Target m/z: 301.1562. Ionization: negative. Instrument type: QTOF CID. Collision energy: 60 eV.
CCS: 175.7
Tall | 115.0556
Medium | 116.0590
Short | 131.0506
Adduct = [M-H]-
Neutral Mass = 302.1630
Formula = C17H22N2O3
Fragments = 115.0556 C9H7-
Smiles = CC1(C)NC(=O)CCC1NC(=O)C1(O)Cc2ccccc2C1
